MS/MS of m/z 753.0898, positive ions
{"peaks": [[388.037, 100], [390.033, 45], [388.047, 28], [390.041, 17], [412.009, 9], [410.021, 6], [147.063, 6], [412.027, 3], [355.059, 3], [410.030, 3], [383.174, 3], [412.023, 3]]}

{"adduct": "[2M+Na]+", "formula": "C17H16ClNO4S", "groups": "carboxylic acid; amide; thioether; benzene ring; aryl chloride", "smiles": "O=C(COc1ccc(Cl)c2ccccc12)NC1(C(=O)O)CCSC1", "instrument": "Bruker timsTOF Pro 2", "collision_energy": "40 eV", "ccs": "249.7"}
